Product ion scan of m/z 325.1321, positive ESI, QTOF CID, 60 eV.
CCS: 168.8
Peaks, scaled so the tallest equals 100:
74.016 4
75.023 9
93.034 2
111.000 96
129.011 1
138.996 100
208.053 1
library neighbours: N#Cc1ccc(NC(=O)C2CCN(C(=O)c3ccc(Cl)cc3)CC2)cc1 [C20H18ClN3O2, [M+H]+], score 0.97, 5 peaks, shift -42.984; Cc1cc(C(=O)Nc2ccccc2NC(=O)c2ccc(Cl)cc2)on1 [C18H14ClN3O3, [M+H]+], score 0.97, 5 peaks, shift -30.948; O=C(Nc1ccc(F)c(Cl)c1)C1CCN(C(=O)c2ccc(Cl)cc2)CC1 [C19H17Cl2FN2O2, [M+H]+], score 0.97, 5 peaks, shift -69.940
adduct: [M+H]+
candidate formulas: C9H21ClN8OS (+0.2 ppm), C16H21ClN2O3 (+2.3 ppm), C16H21ClF4 (-6.1 ppm), C9H15F3N8O2 (-6.7 ppm), C20H21O2P (-9.5 ppm); 49 CHNOPSFCl formulas within 10 ppm
formula: C16H21ClN2O3
fragments: 138.996 C7H4ClO+; 111.000 C6H4Cl+; 75.023 C6H3+; 74.016 C6H2+
rdbe: 7
smiles: C(CC)(C(=O)O)N1CCCN(C(=O)c2ccccc2Cl)CC1
